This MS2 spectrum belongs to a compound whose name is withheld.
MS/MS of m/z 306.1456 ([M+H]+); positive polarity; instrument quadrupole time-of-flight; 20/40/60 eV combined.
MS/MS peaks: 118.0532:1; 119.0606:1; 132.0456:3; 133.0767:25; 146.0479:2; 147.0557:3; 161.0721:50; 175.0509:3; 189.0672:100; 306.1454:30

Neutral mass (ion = [M+H]+): 306.1456 - 1.0073 = 305.1383 Da.
Got 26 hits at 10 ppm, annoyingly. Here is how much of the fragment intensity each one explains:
C15H19N3O4 +2.5 ppm, 100%
C11H23F3NO3P +5.1 ppm, 84%
C13H16FN7O -5.6 ppm, 100%
Candidate C15H19N3O4 preferred (+2.5 ppm, RDBE 8); candidates such as C13H16FN7O achieve the same coverage only with more heteroatom kinds.
Sub-formulas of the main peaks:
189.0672 C10H9N2O2+, loss of C5H11NO2
175.0509 C9H7N2O2+, loss of C6H13NO2
161.0721 C9H9N2O+, loss of C6H11NO3
147.0557 C8H7N2O+, loss of C7H13NO3
133.0767 C8H9N2+, loss of C7H11NO4
The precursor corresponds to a C15H19N3O4 species with structure COC(=O)CCCNC(=O)c1ccc2oc(N(C)C)nc2c1.
